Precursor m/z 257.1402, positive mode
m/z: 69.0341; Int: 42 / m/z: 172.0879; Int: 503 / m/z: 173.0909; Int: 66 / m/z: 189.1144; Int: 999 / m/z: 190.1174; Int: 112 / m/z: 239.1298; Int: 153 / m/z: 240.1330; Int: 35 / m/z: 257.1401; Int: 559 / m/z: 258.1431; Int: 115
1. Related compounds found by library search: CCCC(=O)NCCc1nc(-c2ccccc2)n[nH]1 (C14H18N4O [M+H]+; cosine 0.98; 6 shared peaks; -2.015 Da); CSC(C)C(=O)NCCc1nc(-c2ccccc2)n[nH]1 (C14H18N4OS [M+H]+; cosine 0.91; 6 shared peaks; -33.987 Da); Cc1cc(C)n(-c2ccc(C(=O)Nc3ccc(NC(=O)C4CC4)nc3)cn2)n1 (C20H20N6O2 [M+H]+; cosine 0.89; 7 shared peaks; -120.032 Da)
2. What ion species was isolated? [M+H]+
3. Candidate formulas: C14H16N4O (+2.0 ppm), C9H16F4N4 (+7.1 ppm), C13H20O5 (+7.2 ppm), C7H13FN10 (+8.0 ppm), C11H22F2O2S (+8.1 ppm); 14 CHNOPSFCl formulas within 10 ppm
4. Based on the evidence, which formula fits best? C14H16N4O
5. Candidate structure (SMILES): O=C(NCCc1nc(-c2ccccc2)n[nH]1)C1CC1
6. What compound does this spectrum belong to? N-[2-(3-phenyl-1H-1,2,4-triazol-5-yl)ethyl]cyclopropanecarboxamide
7. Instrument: Bruker timsTOF Pro 2
8. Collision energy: 20 eV
9. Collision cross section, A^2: 159.1
